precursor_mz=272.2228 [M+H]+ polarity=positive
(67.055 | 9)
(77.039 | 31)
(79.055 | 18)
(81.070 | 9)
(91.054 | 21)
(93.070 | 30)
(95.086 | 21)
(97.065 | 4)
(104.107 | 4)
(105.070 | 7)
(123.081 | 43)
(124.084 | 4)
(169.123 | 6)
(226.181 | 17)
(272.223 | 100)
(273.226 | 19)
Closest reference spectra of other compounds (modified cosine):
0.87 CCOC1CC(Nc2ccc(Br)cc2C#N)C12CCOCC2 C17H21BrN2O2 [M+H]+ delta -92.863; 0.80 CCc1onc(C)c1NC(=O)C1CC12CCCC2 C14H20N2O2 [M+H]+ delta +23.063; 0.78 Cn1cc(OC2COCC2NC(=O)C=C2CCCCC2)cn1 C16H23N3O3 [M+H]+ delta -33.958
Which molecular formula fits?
C15H29NO3
Main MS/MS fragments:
123.081 C8H11O+, 93.070 C7H9+, 77.039 C6H5+
Structure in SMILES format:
CCOC1CC(NCC(O)C(C)C)C12CCOCC2
Instrument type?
Bruker timsTOF Pro 2
CE:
stepped 20/40/60 eV
CCS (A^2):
166.6
